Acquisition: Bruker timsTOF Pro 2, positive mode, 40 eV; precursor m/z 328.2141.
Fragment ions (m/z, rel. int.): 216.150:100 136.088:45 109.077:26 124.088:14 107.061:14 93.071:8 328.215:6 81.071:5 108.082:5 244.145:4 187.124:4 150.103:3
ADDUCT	[M+H]+
FORMULA	C18H25N5O
PRECURSOR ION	C18H26N5O+
FRAGMENTS	216.150 C13H18N3+, 136.088 C7H10N3+, 124.088 C6H10N3+, 109.077 C6H9N2+, 108.082 C7H10N+, 107.061 C6H7N2+, 93.071 C7H9+, 81.071 C6H9+
SMILES	Cc1cnc(C)c(N2CC3CCCC3(c3nc(C(C)C)no3)C2)n1
